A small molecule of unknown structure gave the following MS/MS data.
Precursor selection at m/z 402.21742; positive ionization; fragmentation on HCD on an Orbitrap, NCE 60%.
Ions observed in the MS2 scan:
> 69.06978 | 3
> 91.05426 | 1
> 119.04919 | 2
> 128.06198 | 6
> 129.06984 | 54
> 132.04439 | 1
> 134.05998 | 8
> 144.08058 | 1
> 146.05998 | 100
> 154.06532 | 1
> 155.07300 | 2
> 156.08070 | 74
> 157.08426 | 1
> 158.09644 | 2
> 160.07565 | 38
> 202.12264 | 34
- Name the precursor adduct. [M+H]+
- Anyone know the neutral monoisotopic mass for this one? 401.2103
- PRECURSOR_FORMULA: C25H28N3O2+
- Formula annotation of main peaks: 202.12264 C13H16NO+; 160.07565 C10H10NO+; 156.08070 C11H10N+; 146.05998 C9H8NO+; 129.06984 C10H9+
- Label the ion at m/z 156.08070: C11H10N+
- Which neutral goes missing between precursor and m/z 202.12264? C12H12N2O
- Identify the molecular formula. C25H27N3O2
- Anyone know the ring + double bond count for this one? 14
- What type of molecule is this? Amino acids, peptides, and analogues
- Functional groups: amide, lactam, benzene ring, indole
- Structure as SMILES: CC(C)CC(C(=O)N1CCc2[nH]c3ccccc3c2C1)N1Cc2ccccc2C1=O
